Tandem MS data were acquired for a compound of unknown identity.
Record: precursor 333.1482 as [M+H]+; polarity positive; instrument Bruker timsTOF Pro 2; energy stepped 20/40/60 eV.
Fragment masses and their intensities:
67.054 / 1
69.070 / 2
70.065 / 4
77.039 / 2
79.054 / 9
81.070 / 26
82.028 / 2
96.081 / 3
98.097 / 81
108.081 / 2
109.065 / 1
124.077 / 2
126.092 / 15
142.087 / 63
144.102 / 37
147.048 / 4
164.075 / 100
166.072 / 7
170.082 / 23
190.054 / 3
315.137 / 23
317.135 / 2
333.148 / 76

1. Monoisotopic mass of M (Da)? 332.1406
2. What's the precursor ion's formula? C14H25N2O5S+
3. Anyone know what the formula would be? C14H24N2O5S
4. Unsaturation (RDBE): 4
5. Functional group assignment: carboxylic acid, urea, piperidine
6. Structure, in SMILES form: CC1CC(C(=O)O)CN(C(=O)NCC2CCCCS2(=O)=O)C1
7. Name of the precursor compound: 1-{[(1,1-dioxo-1lambda6-thian-2-yl)methyl]carbamoyl}-5-methylpiperidine-3-carboxylic acid
